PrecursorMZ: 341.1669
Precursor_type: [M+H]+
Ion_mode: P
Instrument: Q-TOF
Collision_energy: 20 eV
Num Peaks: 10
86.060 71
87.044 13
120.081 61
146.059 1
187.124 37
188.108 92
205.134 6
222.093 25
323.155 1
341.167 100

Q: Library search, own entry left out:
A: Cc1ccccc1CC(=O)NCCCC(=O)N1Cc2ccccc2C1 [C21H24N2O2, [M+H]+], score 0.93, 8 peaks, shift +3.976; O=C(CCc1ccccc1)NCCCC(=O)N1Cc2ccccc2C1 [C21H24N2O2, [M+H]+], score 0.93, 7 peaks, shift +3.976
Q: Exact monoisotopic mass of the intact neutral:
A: 340.1587
Q: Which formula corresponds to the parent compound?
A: C20H21FN2O2
Q: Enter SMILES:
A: c12ccccc1CN(C(=O)CCCNC(=O)Cc1cccc(F)c1)C2
